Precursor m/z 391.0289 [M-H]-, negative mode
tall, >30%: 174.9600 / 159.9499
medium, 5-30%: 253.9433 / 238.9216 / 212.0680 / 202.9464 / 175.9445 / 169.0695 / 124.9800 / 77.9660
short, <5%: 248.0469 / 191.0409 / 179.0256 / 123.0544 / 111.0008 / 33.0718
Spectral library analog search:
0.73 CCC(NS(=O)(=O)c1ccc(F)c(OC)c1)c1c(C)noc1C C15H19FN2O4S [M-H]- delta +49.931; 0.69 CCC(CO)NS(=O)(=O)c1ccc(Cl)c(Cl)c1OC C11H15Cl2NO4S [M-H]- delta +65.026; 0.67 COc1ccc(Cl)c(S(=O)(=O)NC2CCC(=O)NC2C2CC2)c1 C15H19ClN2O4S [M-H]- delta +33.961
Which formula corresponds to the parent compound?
C15H18Cl2N2O4S
Annotated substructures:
lactam, methoxy, sulfonamide, benzene ring, aryl chloride
Deduced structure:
C1CC1C1NC(=O)CCC1NS(=O)(=O)c1ccc(OC)c(Cl)c1Cl
Instrument:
Bruker timsTOF Pro 2
CE:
60 eV
CCS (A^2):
261.8
